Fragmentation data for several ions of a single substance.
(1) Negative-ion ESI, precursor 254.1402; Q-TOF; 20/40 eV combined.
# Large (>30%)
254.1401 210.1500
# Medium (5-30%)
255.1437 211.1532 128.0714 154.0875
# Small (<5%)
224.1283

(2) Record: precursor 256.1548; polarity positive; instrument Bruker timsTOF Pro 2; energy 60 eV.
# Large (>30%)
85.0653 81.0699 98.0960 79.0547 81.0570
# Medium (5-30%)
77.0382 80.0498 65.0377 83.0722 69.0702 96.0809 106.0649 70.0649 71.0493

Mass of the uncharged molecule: 255.1475 from 254.1402 as [M-H]-, 255.1475 from 256.1548 as [M+H]+.
Based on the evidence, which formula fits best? C13H21NO4
Major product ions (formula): from the [M+H]+ precursor, 98.0960 C6H12N+; 85.0653 C5H9O+; 81.0699 C6H9+; 81.0570 C5H7N+; 79.0547 C6H7+
Please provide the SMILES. CC1CCOC1C(=O)N1CC(C)C(C)(C(=O)O)C1
Which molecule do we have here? rac-(3R,4R)-3,4-dimethyl-1-(3-methyloxolane-2-carbonyl)pyrrolidine-3-carboxylic acid
